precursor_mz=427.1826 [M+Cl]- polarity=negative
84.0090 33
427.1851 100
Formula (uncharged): C21H32N2O3S
Substructures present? amide, sulfone, tertiary amine, benzene ring
Assigned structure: CC(C)(C)c1ccc(C2(NC(=O)CN3CCS(=O)(=O)CC3)CCCC2)cc1
Instrument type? Orbitrap ID-X
CE: NCE 15%
